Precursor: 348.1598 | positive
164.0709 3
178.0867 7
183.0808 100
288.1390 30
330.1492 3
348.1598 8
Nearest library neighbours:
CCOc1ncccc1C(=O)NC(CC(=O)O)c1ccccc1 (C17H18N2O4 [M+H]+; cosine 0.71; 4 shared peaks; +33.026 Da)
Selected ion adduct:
[M+H]+
Possible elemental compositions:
C14H23ClFN5O2 (+0.3 ppm), C22H21NO3 (+1.1 ppm), C11H24ClF2N5O3 (-3.0 ppm); 29 CHNOPSFCl formulas within 5 ppm
Composition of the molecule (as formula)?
C22H21NO3
What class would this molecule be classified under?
Benzenoids > Benzene and substituted derivatives > Phenylmethylamines
Detected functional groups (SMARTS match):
carboxylic acid, aniline nitrogen, benzene ring
Give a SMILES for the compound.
O=C(O)CCc1ccc(NCc2cccc(Oc3ccccc3)c2)cc1
Instrument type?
Orbitrap ID-X
Which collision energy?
NCE 15
